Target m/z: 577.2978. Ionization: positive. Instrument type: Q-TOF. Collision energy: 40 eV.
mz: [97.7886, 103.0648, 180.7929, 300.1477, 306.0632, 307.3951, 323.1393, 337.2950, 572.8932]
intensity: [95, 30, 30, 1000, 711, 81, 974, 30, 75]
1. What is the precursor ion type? [2M+Na]+
2. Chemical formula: C13H19N5O2
3. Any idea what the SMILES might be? COCC1CCCN(c2nc3c(cnn3C)c(=O)[nH]2)C1
